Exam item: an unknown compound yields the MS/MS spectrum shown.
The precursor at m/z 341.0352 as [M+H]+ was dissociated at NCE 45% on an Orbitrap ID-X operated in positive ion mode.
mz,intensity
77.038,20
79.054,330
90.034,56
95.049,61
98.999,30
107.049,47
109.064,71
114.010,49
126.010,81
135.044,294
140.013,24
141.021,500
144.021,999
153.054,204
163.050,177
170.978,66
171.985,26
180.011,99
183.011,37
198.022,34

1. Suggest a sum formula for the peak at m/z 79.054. C6H7+
2. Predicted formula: C14H13ClN2O4S
3. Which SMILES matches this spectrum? Cc1cc(S(=O)(=O)NCc2cc(Cl)ccn2)ccc1C(=O)O
4. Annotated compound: 4-{[(4-chloropyridin-2-yl)methyl]sulfamoyl}-2-methylbenzoic acid
